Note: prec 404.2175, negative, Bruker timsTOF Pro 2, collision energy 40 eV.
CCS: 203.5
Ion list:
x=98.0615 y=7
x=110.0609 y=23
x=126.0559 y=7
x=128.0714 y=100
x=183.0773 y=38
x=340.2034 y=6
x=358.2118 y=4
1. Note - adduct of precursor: [M+HCOO]-
2. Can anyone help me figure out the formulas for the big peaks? 183.0773 C8H11N2O3-; 128.0714 C6H10NO2-; 126.0559 C6H8NO2-; 110.0609 C6H8NO-; 98.0615 C5H8NO-
3. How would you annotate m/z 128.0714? C6H10NO2-
4. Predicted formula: C20H29N3O3
5. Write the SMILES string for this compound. NC(=O)C1(CNC(=O)N2CCC(Cc3ccccc3)CC2)CCOCC1
